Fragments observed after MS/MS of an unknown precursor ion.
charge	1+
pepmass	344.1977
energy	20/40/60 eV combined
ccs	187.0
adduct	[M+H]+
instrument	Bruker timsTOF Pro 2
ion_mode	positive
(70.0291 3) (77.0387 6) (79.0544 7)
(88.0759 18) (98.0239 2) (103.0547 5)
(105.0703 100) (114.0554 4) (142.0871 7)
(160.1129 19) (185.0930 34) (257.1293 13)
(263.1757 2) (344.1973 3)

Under [M+H]+, neutral M equals 344.1977 - 1.0073 = 343.1904 Da.
Searched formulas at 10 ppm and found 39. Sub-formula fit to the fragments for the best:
C12H25N9OS +0.4 ppm, 96%
C16H26FN3O4 -0.9 ppm, 94%
C19H25N3O3 +2.4 ppm, 100%
C13H26N7O2P +5.4 ppm, 84%
C16H29N3O3S -7.4 ppm, 94%
In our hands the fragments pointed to C19H25N3O3: +2.4 ppm, RDBE 9.
The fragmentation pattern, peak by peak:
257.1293 C15H17N2O2+, loss of morpholine (C4H9NO)
185.0930 C8H13N2O3+, loss of C11H13N
160.1129 C11H14N+, loss of C8H12N2O3
142.0871 C7H12NO2+, loss of C12H14N2O
105.0703 C8H9+, loss of C11H17N3O3
103.0547 C8H7+, loss of C11H19N3O3
88.0759 C4H10NO+, loss of C15H16N2O2
79.0544 C6H7+, loss of C13H19N3O3
77.0387 C6H5+, loss of C13H21N3O3; phenyl
Verdict: 3-[(4-methylphenyl)methyl]-1-[3-(morpholin-4-yl)-3-oxopropyl]-3-(prop-2-yn-1-yl)urea, formula C19H25N3O3, SMILES N(CC#C)(Cc1ccc(C)cc1)C(=O)NCCC(=O)N1CCOCC1.
